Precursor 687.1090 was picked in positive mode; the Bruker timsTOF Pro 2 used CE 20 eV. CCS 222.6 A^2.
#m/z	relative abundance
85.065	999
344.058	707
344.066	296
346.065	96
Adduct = [2M+H]+
Formula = C12H13F4NO4S
Fragments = 85.065 C5H9O+
Rdbe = 5
Smiles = CC1(NS(=O)(=O)c2c(F)cccc2OC(F)(F)F)CCOC1
Name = 2-fluoro-N-(3-methyloxolan-3-yl)-6-(trifluoromethoxy)benzene-1-sulfonamide
